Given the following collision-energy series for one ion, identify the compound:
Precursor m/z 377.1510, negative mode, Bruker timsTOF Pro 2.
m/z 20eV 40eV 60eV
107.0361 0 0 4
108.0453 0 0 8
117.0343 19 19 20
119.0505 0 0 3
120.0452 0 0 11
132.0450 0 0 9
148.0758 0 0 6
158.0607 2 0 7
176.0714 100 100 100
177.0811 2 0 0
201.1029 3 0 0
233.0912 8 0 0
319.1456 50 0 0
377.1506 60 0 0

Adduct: [M-H]-
Fragments: 319.1456 C20H19N2O2-; 176.0714 C10H10NO2-; 120.0452 C7H6NO-; 117.0343 C8H5O-
Formula: C22H22N2O4
Smiles: C(C)(NC(=O)COc1cccc(N2CCCC2=O)c1)c1cc2ccccc2o1
